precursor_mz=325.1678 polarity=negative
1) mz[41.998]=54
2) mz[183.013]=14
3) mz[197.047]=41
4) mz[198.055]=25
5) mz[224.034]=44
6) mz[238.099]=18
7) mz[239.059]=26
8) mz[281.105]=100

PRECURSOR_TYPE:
[M-H]-
Which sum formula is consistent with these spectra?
C18H22N4O2
Major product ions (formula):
281.105 C15H13N4O2-, 239.059 C12H7N4O2-, 238.099 C14H12N3O-, 41.998 CNO-
Which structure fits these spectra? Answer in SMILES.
c1c2cc(OC)ccc2nc2c1c(NC(=O)CC)nn2CC(C)C
Instrument:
Orbitrap ID-X
Which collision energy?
60% (normalized)
